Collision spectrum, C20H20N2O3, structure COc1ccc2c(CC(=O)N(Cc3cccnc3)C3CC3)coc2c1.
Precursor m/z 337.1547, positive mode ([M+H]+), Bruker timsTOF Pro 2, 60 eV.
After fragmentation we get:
**High [30-100%]** 92.050 / 118.042 / 133.065 / 161.060
**Mid [5-30%]** 77.039 / 79.054 / 89.039 / 90.047 / 93.057 / 103.055 / 105.070 / 146.037
Collision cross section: 175.3
